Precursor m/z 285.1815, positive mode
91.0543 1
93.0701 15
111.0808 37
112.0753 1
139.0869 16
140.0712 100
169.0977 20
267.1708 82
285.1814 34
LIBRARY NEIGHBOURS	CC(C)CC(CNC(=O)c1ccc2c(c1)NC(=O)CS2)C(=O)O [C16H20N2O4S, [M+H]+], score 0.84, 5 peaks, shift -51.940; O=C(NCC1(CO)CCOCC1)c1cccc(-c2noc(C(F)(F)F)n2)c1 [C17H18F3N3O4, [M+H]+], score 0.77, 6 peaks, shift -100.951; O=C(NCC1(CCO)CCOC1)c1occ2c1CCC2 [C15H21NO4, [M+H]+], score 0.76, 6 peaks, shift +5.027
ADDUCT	[M+H]+
CANDIDATE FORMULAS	C14H24N2O4 (+2.2 ppm), C12H26F2N2OS (+2.9 ppm), C9H25ClN6O2 (+5.2 ppm), C12H21FN6O (-6.6 ppm), C14H25ClN4 (-9.0 ppm); 13 CHNOPSFCl formulas within 10 ppm
FORMULA	C14H24N2O4
RDBE	4
GROUPS	carboxylic acid; amide; lactam
SMILES	CC(C)CC(CNC(=O)C1CCN(C)C(=O)C1)C(=O)O
INSTRUMENT	Bruker timsTOF Pro 2
COLLISION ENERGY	20 eV
CCS	163.8
